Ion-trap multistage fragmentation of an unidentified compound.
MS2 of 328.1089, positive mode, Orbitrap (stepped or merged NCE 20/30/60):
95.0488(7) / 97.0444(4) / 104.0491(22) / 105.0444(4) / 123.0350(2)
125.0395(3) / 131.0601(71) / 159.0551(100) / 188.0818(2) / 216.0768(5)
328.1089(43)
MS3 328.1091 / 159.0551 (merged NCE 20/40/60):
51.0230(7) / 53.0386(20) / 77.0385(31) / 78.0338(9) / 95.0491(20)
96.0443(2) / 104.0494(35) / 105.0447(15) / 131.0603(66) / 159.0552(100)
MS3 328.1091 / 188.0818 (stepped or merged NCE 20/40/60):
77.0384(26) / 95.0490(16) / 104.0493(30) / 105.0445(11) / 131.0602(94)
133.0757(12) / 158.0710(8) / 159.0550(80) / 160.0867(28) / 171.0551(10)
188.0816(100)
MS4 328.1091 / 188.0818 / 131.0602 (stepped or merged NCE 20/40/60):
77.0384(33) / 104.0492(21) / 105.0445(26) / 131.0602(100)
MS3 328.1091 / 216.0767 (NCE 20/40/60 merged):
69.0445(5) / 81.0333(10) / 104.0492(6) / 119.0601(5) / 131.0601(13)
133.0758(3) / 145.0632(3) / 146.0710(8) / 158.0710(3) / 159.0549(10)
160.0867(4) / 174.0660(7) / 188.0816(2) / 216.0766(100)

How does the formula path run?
C17H15FN3O3+, minus C8H8FNO2 gives C9H7N2O+
C17H15FN3O3+, minus C7H5FO2 gives C10H10N3O+, minus C2H3NO gives C8H7N2+
C17H15FN3O3+, minus C6H5FO gives C11H10N3O2+
1. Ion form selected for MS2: [M+H]+
2. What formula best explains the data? C17H14FN3O3
3. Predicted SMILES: O=C(COc1ccc(F)cc1)NCc1nccnc1-c1ccco1
